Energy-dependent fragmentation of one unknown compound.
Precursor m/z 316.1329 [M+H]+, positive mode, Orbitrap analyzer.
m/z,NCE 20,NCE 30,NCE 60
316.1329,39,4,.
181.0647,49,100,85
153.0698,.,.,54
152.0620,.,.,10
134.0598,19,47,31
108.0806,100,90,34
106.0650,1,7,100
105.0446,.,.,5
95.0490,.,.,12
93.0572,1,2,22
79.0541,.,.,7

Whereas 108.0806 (C7H10N+) is the most intense fragment under gentle conditions, 106.0650 (C7H8N+) prevails under harsh ones.
{"fragments": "181.0647 C13H9O+, 153.0698 C12H9+, 134.0598 C8H8NO+, 108.0806 C7H10N+, 106.0650 C7H8N+, 93.0572 C6H7N+", "formula": "C21H17NO2", "smiles": "c1ccc(N(C)C(=O)Cc2coc3ccc4ccccc4c23)cc1"}
